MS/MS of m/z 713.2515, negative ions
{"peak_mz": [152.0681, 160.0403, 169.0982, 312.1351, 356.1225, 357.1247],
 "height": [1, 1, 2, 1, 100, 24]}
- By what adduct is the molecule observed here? [2M-H]-
- Monoisotopic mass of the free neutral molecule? 357.1300
- Formula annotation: C16H18F3N3O3
- SMILES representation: CC(C)CC1NC(=O)N(CC(=O)Nc2ccc(C(F)(F)F)cc2)C1=O
- Instrument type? Bruker timsTOF Pro 2
- Energy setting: 40 eV
- CCS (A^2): 251.6
